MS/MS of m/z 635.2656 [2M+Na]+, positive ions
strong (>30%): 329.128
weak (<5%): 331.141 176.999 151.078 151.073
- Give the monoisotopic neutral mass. 306.1380
- Determine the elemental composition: C16H19FN2O3
- Predicted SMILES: CCC(C)(CC(=O)OC)NC(=O)c1c[nH]c2cc(F)ccc12
- MS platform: Bruker timsTOF Pro 2
- Collision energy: 60 eV
- Collision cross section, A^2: 243.4
